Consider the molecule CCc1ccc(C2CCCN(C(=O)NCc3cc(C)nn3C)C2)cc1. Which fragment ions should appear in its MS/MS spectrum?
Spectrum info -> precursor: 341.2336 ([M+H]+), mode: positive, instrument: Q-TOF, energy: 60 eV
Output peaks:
# m/e|Relative intensity [%]
79.0547|3
91.0548|7
95.0609|8
97.0764|12
109.0765|100
117.0704|7
119.0859|15
152.0821|44
Collision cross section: 191.6
